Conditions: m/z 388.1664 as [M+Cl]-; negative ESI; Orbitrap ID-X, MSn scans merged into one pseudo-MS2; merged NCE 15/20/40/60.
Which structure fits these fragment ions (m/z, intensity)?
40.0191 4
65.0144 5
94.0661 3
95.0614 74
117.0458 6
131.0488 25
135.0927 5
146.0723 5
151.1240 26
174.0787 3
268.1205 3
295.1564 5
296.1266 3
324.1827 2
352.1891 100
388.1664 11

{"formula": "C18H23N7O", "smiles": "CCc1c(C(=O)Nc2cccc(-c3nnnn3C)c2)cnn1C(C)(C)C"}
